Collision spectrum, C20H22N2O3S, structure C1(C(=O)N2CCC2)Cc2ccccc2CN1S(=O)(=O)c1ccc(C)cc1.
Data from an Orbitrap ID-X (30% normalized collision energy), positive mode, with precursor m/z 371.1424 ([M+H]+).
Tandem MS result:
|peak_mz|height|Annotation|
|---|---|---|
|58.065|8|C3H8N+|
|91.054|4|C7H7+|
|109.065|11||
|119.060|7|C7H7N2+|
|130.065|43|C9H8N+|
|155.016|71|C7H7O2S+|
|157.032|3|C7H9O2S+|
|212.074|5|C10H14NO2S+|
|240.069|7|C11H14NO3S+|
|286.090|100|C16H16NO2S+|
